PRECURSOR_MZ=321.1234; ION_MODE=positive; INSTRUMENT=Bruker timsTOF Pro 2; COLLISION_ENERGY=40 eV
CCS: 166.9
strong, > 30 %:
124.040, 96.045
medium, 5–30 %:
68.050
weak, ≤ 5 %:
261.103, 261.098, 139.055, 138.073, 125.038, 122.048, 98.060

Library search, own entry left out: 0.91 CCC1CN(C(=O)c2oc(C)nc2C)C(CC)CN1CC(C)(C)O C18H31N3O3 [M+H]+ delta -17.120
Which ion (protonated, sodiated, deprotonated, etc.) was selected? [M+H]+
Predicted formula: C16H17FN2O4
Fragment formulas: 68.050 C4H6N+
Identify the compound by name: methyl 2-[(2,4-dimethyl-1,3-oxazol-5-yl)formamido]-3-(4-fluorophenyl)propanoate
Structure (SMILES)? COC(=O)C(Cc1ccc(F)cc1)NC(=O)c1oc(C)nc1C
